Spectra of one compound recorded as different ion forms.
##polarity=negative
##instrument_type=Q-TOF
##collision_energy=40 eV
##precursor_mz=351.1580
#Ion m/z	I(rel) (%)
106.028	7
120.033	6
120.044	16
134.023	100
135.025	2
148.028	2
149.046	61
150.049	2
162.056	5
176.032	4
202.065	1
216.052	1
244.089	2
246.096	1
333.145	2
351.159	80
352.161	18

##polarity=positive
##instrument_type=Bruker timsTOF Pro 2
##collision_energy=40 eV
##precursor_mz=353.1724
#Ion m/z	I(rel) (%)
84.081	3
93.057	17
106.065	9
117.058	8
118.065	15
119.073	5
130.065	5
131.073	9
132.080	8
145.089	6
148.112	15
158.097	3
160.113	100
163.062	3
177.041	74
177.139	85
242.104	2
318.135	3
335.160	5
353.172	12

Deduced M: 352.1653 from 351.1580 as [M-H]-; 352.1651 from 353.1724 as [M+H]+.
1. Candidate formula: C18H20N6O2
2. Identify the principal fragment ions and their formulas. from the [M-H]- precursor, 149.046 C6H5N4O-
3. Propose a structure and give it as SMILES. Cn1cnc2c(C(=O)N3CCCC3CCc3ccccn3)n[nH]c2c1=O
